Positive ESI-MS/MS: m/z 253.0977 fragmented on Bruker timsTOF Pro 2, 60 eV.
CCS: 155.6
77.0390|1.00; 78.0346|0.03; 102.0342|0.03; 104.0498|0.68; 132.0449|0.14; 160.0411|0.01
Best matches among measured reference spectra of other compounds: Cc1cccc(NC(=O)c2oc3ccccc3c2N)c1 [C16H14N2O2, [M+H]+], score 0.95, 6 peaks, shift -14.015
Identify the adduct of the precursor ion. [M+H]+
Calc. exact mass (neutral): 252.0899
Which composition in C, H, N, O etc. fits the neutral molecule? C15H12N2O2
Annotate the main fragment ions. 132.0449 C8H6NO+; 104.0498 C7H6N+; 77.0390 C6H5+
Functional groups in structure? amide, benzene ring, furan
Predicted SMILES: Nc1c(C(=O)Nc2ccccc2)oc2ccccc12
